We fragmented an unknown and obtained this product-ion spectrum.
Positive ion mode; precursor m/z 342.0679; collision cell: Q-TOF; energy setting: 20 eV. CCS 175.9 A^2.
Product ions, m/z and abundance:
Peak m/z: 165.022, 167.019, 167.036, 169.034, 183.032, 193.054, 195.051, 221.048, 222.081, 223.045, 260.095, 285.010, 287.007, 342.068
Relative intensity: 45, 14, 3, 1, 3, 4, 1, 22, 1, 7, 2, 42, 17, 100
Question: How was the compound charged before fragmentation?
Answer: [M+H]+
Question: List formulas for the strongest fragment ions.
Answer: 285.010 C11H10ClN2O3S+, 167.036 C8H8ClN2+, 165.022 C8H6ClN2+
Question: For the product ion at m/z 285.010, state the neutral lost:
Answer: C3H7N
Question: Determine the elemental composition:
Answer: C14H16ClN3O3S
Question: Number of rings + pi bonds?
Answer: 8
Question: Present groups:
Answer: amide; pyridine; imidazole; aryl chloride
Question: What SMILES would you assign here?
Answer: CC(C(=O)NC1CC1)S(=O)(=O)Cc1cn2cc(Cl)ccc2n1
